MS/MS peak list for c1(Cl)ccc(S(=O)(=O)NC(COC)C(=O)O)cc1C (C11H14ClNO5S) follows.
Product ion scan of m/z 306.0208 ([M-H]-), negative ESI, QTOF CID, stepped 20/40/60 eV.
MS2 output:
230.005:100[C9H9ClNO2S-] 188.978:58[C7H6ClO2S-] 125.016:22[C7H6Cl-] 306.022:18[C11H13ClNO5S-] 203.989:8[C7H7ClNO2S-] 139.031:4 194.028:3[C9H8NO2S-] 187.970:3[C7H5ClO2S-]
